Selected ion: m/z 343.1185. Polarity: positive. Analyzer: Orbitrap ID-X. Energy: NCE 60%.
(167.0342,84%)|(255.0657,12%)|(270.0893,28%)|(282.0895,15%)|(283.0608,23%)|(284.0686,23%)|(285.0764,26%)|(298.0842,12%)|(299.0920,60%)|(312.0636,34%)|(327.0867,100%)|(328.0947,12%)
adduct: [M+H]+
candidate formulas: C10H12F2N10O2 (-0.2 ppm), C15H14F4N4O (+2.5 ppm), C19H18O6 (+2.6 ppm), C15H22F4S2 (+3.9 ppm); 41 CHNOPSFCl formulas within 5 ppm
formula: C19H18O6
np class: Shikimates and Phenylpropanoids > Flavonoids
smiles: c12c(OC)cc(OC)cc1oc(-c1ccc(OC)c(OC)c1)cc2=O
name: 5,7,3',4'-Tetramethoxyflavone
reported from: Kaempferia parviflora, Boesenbergia rotunda and 2 more
